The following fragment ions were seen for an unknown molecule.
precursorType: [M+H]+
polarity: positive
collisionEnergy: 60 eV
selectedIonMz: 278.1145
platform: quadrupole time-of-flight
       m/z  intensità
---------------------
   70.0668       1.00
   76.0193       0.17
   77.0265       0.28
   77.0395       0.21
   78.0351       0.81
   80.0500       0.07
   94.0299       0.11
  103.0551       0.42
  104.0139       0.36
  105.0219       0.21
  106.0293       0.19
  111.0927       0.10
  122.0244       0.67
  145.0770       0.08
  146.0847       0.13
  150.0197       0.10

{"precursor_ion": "C13H16N3O4+", "diagnostic_ions": "70.0668 = pyrrolinium (proline/pyrrolidine immonium)", "formula": "C13H15N3O4", "rdbe": "8", "name": "5-[2-(methylcarbamoyl)pyrrolidine-1-carbonyl]pyridine-2-carboxylic acid", "smiles": "CNC(=O)C1CCCN1C(=O)c1ccc(C(=O)O)nc1"}
